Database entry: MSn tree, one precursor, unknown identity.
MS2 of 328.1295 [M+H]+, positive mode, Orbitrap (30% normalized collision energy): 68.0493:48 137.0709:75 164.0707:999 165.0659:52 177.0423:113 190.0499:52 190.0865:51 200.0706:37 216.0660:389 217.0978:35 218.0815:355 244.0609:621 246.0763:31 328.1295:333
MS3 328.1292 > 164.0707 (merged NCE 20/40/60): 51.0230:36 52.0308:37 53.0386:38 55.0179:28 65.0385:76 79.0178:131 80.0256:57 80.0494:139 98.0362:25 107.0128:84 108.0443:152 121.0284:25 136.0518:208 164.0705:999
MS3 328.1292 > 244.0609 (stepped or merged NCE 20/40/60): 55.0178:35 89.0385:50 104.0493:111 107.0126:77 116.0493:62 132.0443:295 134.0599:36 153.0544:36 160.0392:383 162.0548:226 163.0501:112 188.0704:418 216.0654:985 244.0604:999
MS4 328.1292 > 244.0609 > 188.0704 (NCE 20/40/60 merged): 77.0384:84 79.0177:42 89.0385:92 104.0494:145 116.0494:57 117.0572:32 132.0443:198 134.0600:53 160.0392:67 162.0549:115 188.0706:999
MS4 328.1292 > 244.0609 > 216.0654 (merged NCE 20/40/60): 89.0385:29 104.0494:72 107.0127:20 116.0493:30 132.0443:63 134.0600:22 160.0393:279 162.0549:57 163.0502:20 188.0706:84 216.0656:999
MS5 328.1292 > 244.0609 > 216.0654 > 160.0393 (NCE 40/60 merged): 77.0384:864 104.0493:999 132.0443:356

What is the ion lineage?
C17H18N3O4+ -(C8H8N2O2)-> C9H10NO2+
Q: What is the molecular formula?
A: C17H17N3O4
Q: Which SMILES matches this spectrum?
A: O=C1CC(c2nc(C3CC3)no2)CN1c1ccc2c(c1)OCCO2
